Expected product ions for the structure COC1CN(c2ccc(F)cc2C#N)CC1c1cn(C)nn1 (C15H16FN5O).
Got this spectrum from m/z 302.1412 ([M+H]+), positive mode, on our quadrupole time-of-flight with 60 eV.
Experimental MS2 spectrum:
strong (>30%): 80.0494 106.0653 107.0606 120.0246 134.0405 147.0362 186.0602 199.0671 226.0775
medium (5-30%): 78.0340 81.0569 92.0495 94.0652 100.0181 107.0727 122.0401 172.0558 185.0610 187.0667 197.0519
